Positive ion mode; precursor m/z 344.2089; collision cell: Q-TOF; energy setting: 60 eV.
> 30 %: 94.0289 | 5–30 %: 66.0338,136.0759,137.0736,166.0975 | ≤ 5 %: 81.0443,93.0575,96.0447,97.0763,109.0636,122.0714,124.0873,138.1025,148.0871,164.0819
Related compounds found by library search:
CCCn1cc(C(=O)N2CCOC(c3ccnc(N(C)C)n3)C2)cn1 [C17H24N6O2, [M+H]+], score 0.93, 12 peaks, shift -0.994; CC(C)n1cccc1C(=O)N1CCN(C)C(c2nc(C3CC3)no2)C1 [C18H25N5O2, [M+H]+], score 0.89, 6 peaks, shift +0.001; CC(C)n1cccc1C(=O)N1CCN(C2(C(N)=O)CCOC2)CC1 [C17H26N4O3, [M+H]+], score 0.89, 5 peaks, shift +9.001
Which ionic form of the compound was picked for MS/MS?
[M+H]+
Monoisotopic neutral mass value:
343.2008
Molecular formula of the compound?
C18H25N5O2
Annotated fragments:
166.0975 C8H12N3O+, 136.0759 C8H10NO+, 124.0873 C6H10N3+, 94.0289 C5H4NO+, 66.0338 C4H4N+
What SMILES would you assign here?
CC(C)n1cccc1C(=O)N1CCOC(c2ccnc(N(C)C)n2)C1
What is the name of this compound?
N,N-dimethyl-4-{4-[1-(propan-2-yl)-1H-pyrrole-2-carbonyl]morpholin-2-yl}pyrimidin-2-amine
